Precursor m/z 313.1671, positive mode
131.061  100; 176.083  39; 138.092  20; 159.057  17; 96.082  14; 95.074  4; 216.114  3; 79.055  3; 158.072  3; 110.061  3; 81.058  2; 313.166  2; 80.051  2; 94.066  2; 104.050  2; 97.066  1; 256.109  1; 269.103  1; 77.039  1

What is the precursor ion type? [M+H]+. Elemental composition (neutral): C17H20N4O2. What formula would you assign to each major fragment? 216.114 C12H14N3O+, 176.083 C9H10N3O+, 159.057 C9H7N2O+, 138.092 C8H12NO+, 131.061 C8H7N2+, 96.082 C6H10N+, 95.074 C6H9N+. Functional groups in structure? amide; pyridine. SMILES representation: CCC(NC(=O)Cc1c[nH]c2ncccc12)c1c(C)noc1C. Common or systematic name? N-[1-(3,5-dimethyl-1,2-oxazol-4-yl)propyl]-2-{1H-pyrrolo[2,3-b]pyridin-3-yl}acetamide. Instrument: Bruker timsTOF Pro 2. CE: 40 eV. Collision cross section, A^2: 170.6.
